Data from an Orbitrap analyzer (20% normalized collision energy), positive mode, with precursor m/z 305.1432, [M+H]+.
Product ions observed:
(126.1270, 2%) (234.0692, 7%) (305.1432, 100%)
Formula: C15H20N4OS
Precursor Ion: C15H21N4OS+
Fragments: 234.0692 C11H12N3OS+
Groups: amide, tertiary amine, benzene ring, pyrrolidine
Smiles: O=C(NCCCCN1CCCC1)c1ccc2nsnc2c1
